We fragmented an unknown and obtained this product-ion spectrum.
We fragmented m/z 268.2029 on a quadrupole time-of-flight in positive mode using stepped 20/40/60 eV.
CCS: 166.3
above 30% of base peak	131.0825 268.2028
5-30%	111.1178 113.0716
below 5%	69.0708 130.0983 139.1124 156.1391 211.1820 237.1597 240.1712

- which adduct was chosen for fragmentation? [M+H]+
- Monoisotopic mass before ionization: 267.1947
- Ion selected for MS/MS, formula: C14H26N3O2+
- Peak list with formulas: 113.0716 C5H9N2O+; 111.1178 C8H15+; 69.0708 C5H9+
- formula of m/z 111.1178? C8H15+
- Loss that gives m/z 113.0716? C9H17NO
- MolecularFormula: C14H25N3O2
- What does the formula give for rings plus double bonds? 4
- Detected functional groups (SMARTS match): amide, urea
- Proposed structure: CNC(=O)NC1CN(C(=O)C2(CC(C)C)CCC2)C1
